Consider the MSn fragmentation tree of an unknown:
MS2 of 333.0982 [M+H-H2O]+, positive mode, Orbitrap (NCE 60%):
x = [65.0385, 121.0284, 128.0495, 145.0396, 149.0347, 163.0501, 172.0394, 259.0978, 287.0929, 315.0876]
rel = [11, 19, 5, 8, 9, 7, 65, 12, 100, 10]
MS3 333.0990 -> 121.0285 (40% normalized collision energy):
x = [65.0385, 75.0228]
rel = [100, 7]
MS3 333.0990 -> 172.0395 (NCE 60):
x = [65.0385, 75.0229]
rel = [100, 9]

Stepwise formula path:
C18H13N4O3+ -(C11H8N4O)-> C7H5O2+
Determine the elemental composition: C18H14N4O4
Compound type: Benzenoids > Benzene and substituted derivatives > Benzoic acids and derivatives
SMILES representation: O=C(O)c1cccc(Nc2nccc(Nc3ccccc3C(=O)O)n2)c1
Which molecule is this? Bisanilinopyrimidine, 3q
